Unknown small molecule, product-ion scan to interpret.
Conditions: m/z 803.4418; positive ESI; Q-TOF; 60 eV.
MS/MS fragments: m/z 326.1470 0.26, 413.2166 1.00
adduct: [2M+Na]+
precursor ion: C40H60N8NaO8+
fragments: 326.1470 C16H21N3NaO3+
formula: C20H30N4O4
rdbe: 8
smiles: CC(c1ccccc1)C(CNC(=O)N1CCOCC1)NC(=O)N1CCOCC1
